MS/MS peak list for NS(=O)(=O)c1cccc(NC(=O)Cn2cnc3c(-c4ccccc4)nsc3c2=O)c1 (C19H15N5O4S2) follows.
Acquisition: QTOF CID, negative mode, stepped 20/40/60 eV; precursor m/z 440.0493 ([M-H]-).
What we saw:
81.976|3 121.994|3 133.041|15 197.003|87 [C7H5N2O3S-] 199.034|9 228.024|48 [C11H6N3OS-] 242.040|17 [C12H8N3OS-] 440.050|100 [C19H14N5O4S2-]
Ion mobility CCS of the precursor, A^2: 207.8
